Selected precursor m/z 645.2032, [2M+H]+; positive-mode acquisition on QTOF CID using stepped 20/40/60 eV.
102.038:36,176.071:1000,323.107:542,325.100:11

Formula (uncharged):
C15H18N2O4S
Structure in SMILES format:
CC(=O)NCc1ccc(C(=O)NC2(C(=O)O)CCSC2)cc1
